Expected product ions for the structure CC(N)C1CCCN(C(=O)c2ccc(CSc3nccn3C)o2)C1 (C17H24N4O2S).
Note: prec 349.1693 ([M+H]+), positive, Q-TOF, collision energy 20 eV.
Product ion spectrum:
Major [> 30 %]: 218.1183,235.1447,349.1692
Moderate [5–30 %]: 109.0288,110.0966,115.0329,153.1030
CCS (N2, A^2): 182.8
